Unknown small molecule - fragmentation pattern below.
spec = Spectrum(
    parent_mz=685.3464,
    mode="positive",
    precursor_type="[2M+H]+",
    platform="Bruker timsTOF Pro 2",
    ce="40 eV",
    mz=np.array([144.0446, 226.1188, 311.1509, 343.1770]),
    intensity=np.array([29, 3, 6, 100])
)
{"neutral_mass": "342.1692", "precursor_ion": "C36H45N8O6+", "fragments": "343.1770 C18H23N4O3+; 311.1509 C17H19N4O2+; 144.0446 C9H6NO+", "formula": "C18H22N4O3", "rdbe": "10", "groups": "amide; methoxy; urea; benzene ring; indole; piperidine", "smiles": "COCCN1C(=O)NC2CN(C(=O)c3cccc4cc[nH]c34)CCC21"}
